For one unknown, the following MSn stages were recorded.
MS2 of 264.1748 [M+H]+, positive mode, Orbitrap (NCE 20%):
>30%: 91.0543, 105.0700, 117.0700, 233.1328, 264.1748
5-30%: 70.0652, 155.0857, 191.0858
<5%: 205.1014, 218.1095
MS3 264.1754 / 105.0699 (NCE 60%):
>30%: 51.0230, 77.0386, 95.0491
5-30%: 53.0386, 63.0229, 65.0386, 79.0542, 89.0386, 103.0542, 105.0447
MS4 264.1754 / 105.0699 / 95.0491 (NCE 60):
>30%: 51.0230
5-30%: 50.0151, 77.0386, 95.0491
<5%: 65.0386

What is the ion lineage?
C19H22N+, minus C11H13N gives C8H9+
FORMULA: C19H21N
SMILES: CNCCC=C1c2ccccc2CCc2ccccc21
NAME: nortriptyline
